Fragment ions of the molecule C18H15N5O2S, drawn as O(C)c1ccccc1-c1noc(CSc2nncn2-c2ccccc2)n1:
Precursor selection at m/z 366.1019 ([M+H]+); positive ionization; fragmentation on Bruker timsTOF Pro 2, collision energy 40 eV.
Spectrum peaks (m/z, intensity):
190.0440  100 / 218.0390  49 / 136.0222  22 / 163.0329  16 / 132.0684  12 / 128.0502  8 / 192.0411  7 / 129.0475  4 / 131.0611  4 / 135.0446  4 / 146.0722  3 / 157.0635  3 / 220.0358  3
CCS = 183.3
